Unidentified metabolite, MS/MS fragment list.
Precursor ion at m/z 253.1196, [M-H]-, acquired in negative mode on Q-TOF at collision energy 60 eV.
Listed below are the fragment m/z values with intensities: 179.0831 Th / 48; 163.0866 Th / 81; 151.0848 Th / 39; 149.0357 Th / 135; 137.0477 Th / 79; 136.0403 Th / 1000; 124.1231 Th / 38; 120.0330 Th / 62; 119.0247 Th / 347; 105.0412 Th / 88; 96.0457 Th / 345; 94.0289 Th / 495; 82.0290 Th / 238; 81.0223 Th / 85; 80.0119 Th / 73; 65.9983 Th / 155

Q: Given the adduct [M-H]-, what is the neutral mass? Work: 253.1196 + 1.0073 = 254.1269 Da.
Of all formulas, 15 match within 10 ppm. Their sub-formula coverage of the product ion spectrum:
C12H18N2O4 +0.9 ppm, 96%
C13H14N6 -4.4 ppm, 39%
C10H15FN6O -8.9 ppm, 96%
Fragment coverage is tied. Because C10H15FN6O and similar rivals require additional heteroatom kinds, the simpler C12H18N2O4 is chosen (+0.9 ppm; RDBE 5).
My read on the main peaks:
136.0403 C7H6NO2-, loss of C5H11NO2
119.0247 C6H3N2O-, loss of C6H14O3
96.0457 C5H6NO-, loss of C7H11NO3
94.0289 C5H4NO-, loss of C7H13NO3
82.0290 C4H4NO-, loss of C8H13NO3
Explained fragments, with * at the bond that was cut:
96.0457 *c1c(C)noc1C
94.0289 *c1c(C)noc1C
Our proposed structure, CCC(C)N(CC(=O)O)C(=O)c1c(C)noc1C, matches the formula C12H18N2O4.
